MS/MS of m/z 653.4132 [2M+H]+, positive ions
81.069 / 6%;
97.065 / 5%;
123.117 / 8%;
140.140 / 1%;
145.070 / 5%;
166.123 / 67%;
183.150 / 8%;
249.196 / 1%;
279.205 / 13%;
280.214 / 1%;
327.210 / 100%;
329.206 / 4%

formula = C17H30N2O2S
fragments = 327.210 C17H31N2O2S+; 279.205 C16H27N2O2+; 183.150 C10H19N2O+; 166.123 C10H16NO+; 123.117 C9H15+
smiles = CSC1(CNC(=O)N2C(C)CC3CCCCC32)CCOCC1
instrument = Bruker timsTOF Pro 2
collision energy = stepped 20/40/60 eV
ccs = 259.6
